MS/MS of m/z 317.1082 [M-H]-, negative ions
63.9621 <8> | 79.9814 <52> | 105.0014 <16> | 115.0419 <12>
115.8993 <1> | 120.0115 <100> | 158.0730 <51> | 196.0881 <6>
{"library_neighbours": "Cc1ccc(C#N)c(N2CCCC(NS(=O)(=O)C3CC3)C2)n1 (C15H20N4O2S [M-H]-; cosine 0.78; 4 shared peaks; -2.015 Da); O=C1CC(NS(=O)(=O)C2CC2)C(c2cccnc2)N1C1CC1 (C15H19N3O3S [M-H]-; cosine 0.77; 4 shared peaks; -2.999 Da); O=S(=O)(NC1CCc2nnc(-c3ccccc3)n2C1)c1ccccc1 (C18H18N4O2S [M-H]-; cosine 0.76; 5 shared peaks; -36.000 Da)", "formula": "C15H18N4O2S", "precursor_ion": "C15H17N4O2S-", "smiles": "O=S(=O)(NC1CCc2nnc(-c3ccccc3)n2C1)C1CC1", "instrument": "Bruker timsTOF Pro 2", "collision_energy": "60 eV", "ccs": "182.8"}
